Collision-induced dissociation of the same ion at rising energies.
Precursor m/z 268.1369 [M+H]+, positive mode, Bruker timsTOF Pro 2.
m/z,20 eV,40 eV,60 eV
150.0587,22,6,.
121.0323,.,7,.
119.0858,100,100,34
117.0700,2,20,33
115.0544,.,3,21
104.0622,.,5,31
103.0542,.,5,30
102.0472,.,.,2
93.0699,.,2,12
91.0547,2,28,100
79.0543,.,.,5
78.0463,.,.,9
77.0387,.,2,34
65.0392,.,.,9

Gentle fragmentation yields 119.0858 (C9H11+) as the main ion, while stronger fragmentation makes 91.0547 (C7H7+) the main ion.
Formula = C14H21NO2S
Smiles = Cc1cccc(C(C)N2CCCS(=O)(=O)CC2)c1
